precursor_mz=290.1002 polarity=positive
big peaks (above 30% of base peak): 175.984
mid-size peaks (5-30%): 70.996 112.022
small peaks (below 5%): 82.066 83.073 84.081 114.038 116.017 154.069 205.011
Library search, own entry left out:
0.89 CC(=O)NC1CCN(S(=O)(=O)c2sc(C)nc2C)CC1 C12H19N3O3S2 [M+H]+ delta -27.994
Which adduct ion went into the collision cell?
[M+H]+
Composition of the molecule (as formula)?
C11H19N3O2S2
Annotate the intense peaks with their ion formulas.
205.011 C6H9N2O2S2+; 175.984 C5H6NO2S2+; 112.022 C5H6NS+
Which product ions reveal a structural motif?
84.081 = tetrahydropyridinium (piperidine type)
SMILES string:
CNC1CCN(S(=O)(=O)c2sc(C)nc2C)CC1
Molecule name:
1-[(2,4-dimethyl-1,3-thiazol-5-yl)sulfonyl]-N-methylpiperidin-4-amine
Which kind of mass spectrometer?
Bruker timsTOF Pro 2
Energy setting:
40 eV
CCS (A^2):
162.3
